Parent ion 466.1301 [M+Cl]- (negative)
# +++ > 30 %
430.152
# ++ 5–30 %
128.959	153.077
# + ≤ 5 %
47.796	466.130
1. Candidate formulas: C17H23F2N5O6 (-2.2 ppm), C22H32Cl2FNS (-2.2 ppm), C23H21N5O4 (+3.1 ppm), C15H31ClFN5O2S2 (+3.5 ppm); 82 CHNOPSFCl formulas within 5 ppm
2. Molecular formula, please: C23H21N5O4
3. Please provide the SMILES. COC(=O)c1cccc(C#Cc2cccc(NC(=O)N3CCn4nnc(CO)c4C3)c2)c1
4. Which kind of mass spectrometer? Orbitrap ID-X
5. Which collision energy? NCE 15
